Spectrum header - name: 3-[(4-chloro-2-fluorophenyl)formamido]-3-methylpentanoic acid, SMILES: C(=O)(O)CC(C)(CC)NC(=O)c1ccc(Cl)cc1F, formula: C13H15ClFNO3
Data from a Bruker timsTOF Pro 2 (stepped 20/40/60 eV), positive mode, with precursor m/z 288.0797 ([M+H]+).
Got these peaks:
tall (> 30 %): m/z 156.9865 [C7H3ClFO+]; 174.0123 [C7H6ClFNO+]
medium (5–30 %): m/z 97.0654 [C6H9O+]; 108.9842 [C6H2Cl+]; 128.9907 [C6H3ClF+]; 228.0582 [C11H12ClFNO+]; 270.0692 [C13H14ClFNO2+]
short (≤ 5 %): m/z 73.0655 [C4H9O+]
CCS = 160.0
